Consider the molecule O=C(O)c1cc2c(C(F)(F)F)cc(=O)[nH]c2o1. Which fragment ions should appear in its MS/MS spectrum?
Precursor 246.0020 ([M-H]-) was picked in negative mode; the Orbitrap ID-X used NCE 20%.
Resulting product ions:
154.0104:8 [C7H2F2NO-]; 159.0056:2; 174.0167:5 [C7H3F3NO-]; 202.0114:47 [C8H3F3NO2-]; 246.0012:100 [C9H3F3NO4-]
